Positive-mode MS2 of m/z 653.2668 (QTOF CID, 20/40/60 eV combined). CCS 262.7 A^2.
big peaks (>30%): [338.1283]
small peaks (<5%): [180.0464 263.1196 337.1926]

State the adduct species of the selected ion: [2M+Na]+
If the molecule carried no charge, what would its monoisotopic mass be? 315.1383
What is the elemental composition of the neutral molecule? C17H18FN3O2
Output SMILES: C1CCn2nc(C(=O)NC3CCOc4c(F)cccc43)cc2C1
